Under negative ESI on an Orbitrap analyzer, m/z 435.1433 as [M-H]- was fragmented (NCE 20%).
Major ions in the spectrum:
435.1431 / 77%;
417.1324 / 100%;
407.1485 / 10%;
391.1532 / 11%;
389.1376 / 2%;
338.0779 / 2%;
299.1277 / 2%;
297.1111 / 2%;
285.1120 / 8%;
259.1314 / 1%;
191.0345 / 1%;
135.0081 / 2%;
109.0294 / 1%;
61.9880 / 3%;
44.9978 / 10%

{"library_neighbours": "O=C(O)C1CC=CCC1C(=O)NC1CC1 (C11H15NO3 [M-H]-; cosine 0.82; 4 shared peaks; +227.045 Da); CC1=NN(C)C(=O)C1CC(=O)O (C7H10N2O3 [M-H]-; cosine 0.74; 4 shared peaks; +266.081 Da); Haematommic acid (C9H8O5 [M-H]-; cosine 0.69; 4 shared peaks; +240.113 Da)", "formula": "C25H24O7", "fragments": "417.1324 C25H21O6-, 407.1485 C24H23O6-, 391.1532 C24H23O5-", "neutral_losses": "H2O (water) to 417.1324, CO (carbon monoxide) to 407.1485", "np_class": "Shikimates and Phenylpropanoids; Isoflavonoids", "groups": "ketone; phenol; alcohol; benzene ring; prenyl", "smiles": "CC(C)=CCc1c2c(c(O)c3c1OC1Oc4cc(O)ccc4C1(O)C3=O)C=CC(C)(C)O2", "name": "Erysenegalensein J", "reported_from": "Erythrina senegalensis"}
